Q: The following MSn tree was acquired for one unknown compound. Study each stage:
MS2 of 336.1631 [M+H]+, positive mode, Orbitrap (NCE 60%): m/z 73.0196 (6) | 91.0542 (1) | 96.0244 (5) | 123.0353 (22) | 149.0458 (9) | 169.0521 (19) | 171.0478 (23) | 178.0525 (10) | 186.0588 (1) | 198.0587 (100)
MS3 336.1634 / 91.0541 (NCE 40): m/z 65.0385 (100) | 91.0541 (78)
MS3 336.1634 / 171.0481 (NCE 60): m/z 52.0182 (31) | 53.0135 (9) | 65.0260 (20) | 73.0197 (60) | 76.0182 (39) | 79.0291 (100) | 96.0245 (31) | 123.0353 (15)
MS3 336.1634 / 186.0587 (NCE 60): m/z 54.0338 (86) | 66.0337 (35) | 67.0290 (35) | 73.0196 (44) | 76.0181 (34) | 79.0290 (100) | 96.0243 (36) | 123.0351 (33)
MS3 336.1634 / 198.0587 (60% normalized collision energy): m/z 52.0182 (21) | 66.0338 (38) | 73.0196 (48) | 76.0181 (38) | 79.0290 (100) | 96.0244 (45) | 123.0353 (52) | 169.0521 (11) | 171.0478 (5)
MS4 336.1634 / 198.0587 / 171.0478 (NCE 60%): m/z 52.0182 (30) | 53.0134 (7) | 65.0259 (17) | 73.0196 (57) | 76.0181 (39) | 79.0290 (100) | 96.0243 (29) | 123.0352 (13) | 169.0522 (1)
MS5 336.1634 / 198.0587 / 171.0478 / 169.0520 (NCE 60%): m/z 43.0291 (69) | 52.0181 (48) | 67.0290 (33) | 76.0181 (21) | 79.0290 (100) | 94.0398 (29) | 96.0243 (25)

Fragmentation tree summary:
C16H20F2N5O+, minus C9H13F2N5O gives C7H7+
C16H20F2N5O+, minus C10H15NO gives C6H5F2N4+
C16H20F2N5O+, minus C10H14O gives C6H6F2N5+
C16H20F2N5O+, minus C9H14O gives C7H6F2N5+, minus CHN gives C6H5F2N4+
Formula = C16H19F2N5O
Smiles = FC(F)c1nnc2ccc(N3CC4(CCOCC4)C3C3CC3)nn12
